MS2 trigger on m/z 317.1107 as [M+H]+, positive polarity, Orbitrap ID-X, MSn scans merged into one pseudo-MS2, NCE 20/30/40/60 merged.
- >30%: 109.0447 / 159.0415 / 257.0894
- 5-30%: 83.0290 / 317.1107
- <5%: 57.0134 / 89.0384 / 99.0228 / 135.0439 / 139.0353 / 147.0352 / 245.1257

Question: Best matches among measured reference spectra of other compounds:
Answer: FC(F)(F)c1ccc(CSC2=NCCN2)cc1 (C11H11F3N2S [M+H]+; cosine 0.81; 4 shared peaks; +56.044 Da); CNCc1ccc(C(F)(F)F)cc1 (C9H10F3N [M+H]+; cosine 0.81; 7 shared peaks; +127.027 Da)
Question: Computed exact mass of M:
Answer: 316.1035
Question: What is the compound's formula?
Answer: C14H15F3N2O3
Question: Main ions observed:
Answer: 257.0894 C12H12F3N2O+; 159.0415 C8H6F3+; 109.0447 C7H6F+
Question: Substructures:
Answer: carboxylic acid; lactam; tertiary amine; benzene ring; piperazine; trifluoromethyl
Question: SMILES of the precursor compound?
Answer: O=C(O)CC1C(=O)NCCN1Cc1ccccc1C(F)(F)F
